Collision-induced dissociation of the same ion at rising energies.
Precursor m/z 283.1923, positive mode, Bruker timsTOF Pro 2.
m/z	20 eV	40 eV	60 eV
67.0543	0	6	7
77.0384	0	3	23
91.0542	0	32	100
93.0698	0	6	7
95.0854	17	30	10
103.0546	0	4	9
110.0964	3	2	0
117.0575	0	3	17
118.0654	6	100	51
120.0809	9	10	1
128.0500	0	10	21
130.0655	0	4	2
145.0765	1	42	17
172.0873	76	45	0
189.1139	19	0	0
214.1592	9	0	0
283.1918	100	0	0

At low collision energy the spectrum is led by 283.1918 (C17H23N4+); at high energy, 91.0542 (C7H7+) takes over.
ADDUCT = [M+H]+
FRAGMENTS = 189.1139 C10H13N4+, 172.0873 C10H10N3+, 120.0809 C8H10N+, 118.0654 C8H8N+, 117.0575 C8H7N+, 95.0854 C7H11+, 91.0542 C7H7+, 77.0384 C6H5+
FORMULA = C17H22N4
SMILES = c1ncn(Cc2ccc(CNC3CC4CCC3C4)cc2)n1
NAME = N-({4-[(1H-1,2,4-triazol-1-yl)methyl]phenyl}methyl)bicyclo[2.2.1]heptan-2-amine
